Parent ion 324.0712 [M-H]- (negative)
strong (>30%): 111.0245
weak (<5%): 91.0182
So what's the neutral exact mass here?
325.0784
Q: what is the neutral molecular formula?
C15H16FNO4S
Predicted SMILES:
COc1ccccc1NS(=O)(=O)CCOc1ccc(F)cc1
MS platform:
Orbitrap ID-X
CE:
NCE 60
